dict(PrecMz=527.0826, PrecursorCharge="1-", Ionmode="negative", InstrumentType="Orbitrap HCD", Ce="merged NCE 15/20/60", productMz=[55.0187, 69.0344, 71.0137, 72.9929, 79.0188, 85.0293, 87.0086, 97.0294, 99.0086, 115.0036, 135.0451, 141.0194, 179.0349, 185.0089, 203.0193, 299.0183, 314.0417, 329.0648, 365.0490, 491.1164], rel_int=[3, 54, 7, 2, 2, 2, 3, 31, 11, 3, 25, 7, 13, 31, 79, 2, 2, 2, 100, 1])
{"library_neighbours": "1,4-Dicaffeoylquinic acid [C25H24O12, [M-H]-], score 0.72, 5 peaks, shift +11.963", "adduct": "[M-H]-", "formula": "C25H20O13", "precursor_ion": "C25H19O13-", "rdbe": "16", "class": "Organic acids and derivatives > Carboxylic acids and derivatives > Tetracarboxylic acids and derivatives", "smiles": "c1c(C=CC(=O)OC2C(OC(=O)C=Cc3ccc(O)c(O)c3)C=C(C(=O)O)OC2C(=O)O)ccc(O)c1O", "name": "(2S,3R,4R)-3,4-bis[[(E)-3-(3,4-dihydroxyphenyl)prop-2-enoyl]oxy]-3,4-dihydro-2H-pyran-2,6-dicarboxylic acid", "reported_from": "Ipomoea batatas"}
